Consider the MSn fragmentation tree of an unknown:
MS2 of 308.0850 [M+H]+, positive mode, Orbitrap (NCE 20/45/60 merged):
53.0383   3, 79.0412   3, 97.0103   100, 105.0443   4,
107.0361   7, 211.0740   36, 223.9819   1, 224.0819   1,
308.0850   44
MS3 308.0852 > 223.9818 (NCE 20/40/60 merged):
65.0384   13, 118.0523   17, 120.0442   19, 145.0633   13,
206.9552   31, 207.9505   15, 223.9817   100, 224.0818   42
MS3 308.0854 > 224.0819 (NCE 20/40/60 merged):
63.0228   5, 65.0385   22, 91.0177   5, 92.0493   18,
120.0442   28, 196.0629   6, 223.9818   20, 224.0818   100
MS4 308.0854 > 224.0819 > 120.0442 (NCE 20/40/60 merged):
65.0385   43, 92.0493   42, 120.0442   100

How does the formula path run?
C17H14N3OS+ -(C4H4S)-> C13H10N3O+ -(C6H4N2)-> C7H6NO+
{"formula": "C17H13N3OS", "smiles": "c1cncc(-c2nc3cc(NCc4cccs4)ccc3o2)c1"}
